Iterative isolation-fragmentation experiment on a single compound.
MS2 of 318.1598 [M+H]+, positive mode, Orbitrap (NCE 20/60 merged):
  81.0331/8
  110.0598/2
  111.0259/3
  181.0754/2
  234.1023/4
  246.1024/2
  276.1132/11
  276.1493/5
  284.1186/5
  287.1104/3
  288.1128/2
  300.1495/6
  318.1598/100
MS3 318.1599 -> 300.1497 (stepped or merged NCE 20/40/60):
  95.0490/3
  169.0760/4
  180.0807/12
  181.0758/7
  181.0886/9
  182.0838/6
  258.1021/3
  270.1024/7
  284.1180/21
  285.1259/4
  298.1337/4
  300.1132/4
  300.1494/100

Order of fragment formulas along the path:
C20H20N3O+ -(H2O)-> C20H18N3+
Question: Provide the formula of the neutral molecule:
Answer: C20H19N3O
Question: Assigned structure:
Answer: CC1(C)CC(=O)c2c(nn(-c3ccccc3)c2-c2cccnc2)C1
